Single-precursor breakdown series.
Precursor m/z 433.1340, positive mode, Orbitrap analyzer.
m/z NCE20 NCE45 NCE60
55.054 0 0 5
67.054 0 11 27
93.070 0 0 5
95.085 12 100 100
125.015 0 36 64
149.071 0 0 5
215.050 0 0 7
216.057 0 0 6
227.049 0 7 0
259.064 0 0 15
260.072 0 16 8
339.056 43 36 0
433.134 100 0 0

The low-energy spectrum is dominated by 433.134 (C22H26ClN2O3S+), the high-energy spectrum by 95.085 (C7H11+).
1. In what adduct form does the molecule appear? [M+H]+
2. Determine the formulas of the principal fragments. 339.056 C15H16ClN2O3S+, 259.064 C14H12ClN2O+, 125.015 C7H6Cl+, 95.085 C7H11+, 67.054 C5H7+
3. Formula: C22H25ClN2O3S
4. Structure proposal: CS(=O)(=O)N(Cc1ccccc1Cl)c1ccc(C(=O)NC2CC3CCC2C3)cc1
